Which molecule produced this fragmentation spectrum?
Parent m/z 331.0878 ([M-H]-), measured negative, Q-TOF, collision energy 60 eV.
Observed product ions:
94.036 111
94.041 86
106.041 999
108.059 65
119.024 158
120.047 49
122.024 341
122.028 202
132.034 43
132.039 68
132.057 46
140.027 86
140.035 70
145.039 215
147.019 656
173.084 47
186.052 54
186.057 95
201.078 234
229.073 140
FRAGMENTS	122.024 C6H4NO2-; 106.041 C5H4N3-; 94.041 C4H4N3-
FORMULA	C15H16N4O3S
SMILES	Cc1cc(N)nc(SCC(=O)Nc2ccc3c(c2)OCCO3)n1
